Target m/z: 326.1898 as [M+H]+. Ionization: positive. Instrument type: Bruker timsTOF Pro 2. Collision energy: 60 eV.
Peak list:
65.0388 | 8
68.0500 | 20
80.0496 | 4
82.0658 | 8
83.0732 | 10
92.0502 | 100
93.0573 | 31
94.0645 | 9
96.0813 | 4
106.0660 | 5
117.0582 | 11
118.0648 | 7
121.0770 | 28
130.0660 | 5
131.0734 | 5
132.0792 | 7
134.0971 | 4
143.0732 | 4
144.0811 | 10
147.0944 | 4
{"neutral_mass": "325.1824", "fragments": "144.0811 C10H10N+; 121.0770 C7H9N2+; 117.0582 C8H7N+; 92.0502 C6H6N+; 83.0732 C5H9N+; 82.0658 C5H8N+; 68.0500 C4H6N+; 65.0388 C5H5+", "formula": "C16H27N3O2S", "groups": "secondary amine; tertiary amine; pyridine; piperidine", "smiles": "CC(C)(CNC1CCN(Cc2ccccn2)CC1)S(C)(=O)=O"}
